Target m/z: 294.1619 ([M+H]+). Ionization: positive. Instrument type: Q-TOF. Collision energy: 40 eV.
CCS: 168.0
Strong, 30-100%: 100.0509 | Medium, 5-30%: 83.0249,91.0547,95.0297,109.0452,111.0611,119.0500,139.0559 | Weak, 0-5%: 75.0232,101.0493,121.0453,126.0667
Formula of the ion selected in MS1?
C15H21FN3O2+
Substructure-indicative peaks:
109.0452 = fluorobenzyl
Empirical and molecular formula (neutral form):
C15H20FN3O2
Which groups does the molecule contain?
benzene ring, aryl fluoride
Annotation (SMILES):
c1(OCCn2c(C)nn(C(C)(C)C)c2=O)ccc(F)cc1
